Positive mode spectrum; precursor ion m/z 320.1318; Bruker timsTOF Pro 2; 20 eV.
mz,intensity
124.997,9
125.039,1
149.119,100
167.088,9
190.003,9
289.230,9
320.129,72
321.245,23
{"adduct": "[M+H]+", "neutral_mass": "319.1242", "precursor_ion": "C17H22NO3S+", "formula": "C17H21NO3S", "rdbe": "8", "groups": "methoxy; aniline nitrogen; sulfonamide; benzene ring", "smiles": "CCN(c1cc(C)ccc1C)S(=O)(=O)c1ccccc1OC"}
